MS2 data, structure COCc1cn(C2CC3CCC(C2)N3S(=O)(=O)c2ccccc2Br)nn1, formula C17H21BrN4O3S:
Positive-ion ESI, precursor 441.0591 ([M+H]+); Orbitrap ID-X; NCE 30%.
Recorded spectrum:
30-100%: 328.0000 [C13H15BrNO2S+]
5-30%: 70.0649 [C4H8N+], 93.0696 [C7H9+], 108.0806 [C7H10N+], 137.1071, 150.1149, 218.9111 [C6H4BrO2S+], 247.9375 [C7H7BrNO2S+], 353.0312, 381.0265
0-5%: 67.0540 [C5H7+], 91.0540 [C7H7+], 149.1071, 177.1022 [C10H13N2O+], 178.1099 [C10H14N2O+], 235.9373 [C6H7BrNO2S+], 299.9690 [C11H11BrNO2S+]
